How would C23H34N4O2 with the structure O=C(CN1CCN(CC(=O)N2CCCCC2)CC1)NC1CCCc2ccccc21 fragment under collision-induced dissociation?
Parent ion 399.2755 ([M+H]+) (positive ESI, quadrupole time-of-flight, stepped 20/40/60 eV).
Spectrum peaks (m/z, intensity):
DOMINANT [> 30 %]: 131.0858 [C10H11+],399.2764 [C23H35N4O2+] | INTERMEDIATE [5–30 %]: 91.0543 [C7H7+],98.0840 [C5H10N2+],99.0913 [C5H11N2+],111.0918 [C6H11N2+],113.1075 [C6H13N2+],155.1056,156.1135 [C7H14N3O+],224.1760 [C12H22N3O+],269.1973 [C13H25N4O2+],286.1917 [C17H24N3O+] | MINOR [≤ 5 %]: 70.0650 [C4H8N+],83.0600 [C4H7N2+],97.0761 [C5H9N2+],116.0624 [C9H8+],129.0701 [C10H9+],139.0869 [C7H11N2O+]
